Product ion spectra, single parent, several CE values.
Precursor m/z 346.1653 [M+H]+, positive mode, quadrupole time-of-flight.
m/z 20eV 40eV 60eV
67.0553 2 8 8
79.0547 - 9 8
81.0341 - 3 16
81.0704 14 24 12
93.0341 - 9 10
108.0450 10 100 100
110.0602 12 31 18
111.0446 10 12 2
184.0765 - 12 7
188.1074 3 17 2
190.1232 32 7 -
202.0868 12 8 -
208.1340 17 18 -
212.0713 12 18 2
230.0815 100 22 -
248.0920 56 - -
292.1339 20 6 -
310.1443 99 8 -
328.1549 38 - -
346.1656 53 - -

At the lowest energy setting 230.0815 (C13H12NO3+) is the base peak; at the highest, 108.0450 (C6H6NO+) is.
Q: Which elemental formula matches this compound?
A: C19H23NO5
Q: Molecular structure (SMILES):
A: O=C(O)C1(C(=O)Nc2ccc(OC3CCCCC3O)cc2)CC=CC1
